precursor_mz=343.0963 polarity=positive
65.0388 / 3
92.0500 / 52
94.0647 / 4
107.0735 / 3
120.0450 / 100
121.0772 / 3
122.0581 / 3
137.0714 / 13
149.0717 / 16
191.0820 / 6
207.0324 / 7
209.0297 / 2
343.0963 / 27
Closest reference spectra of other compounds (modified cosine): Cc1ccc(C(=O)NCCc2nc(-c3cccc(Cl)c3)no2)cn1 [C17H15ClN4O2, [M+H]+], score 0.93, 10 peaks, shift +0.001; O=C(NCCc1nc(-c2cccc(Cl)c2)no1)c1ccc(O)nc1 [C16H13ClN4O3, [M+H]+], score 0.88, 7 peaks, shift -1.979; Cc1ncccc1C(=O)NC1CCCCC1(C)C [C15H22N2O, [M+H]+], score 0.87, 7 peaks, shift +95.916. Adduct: [M+H]+. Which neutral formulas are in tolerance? C17H15ClN4O2 (+2.0 ppm), C9H16ClF5N4O2 (+2.4 ppm), C10H17F3N6S2 (-5.3 ppm); 105 CHNOPSFCl formulas within 10 ppm. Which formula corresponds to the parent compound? C17H15ClN4O2. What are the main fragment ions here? 149.0717 C8H9N2O+; 120.0450 C7H6NO+; 92.0500 C6H6N+. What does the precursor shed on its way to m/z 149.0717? C9H7ClN2O. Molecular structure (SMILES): c1(CCNC(=O)c2ccc(C)nc2)nc(-c2ccc(Cl)cc2)no1. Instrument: Bruker timsTOF Pro 2. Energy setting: 20/40/60 eV combined. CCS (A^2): 180.1.
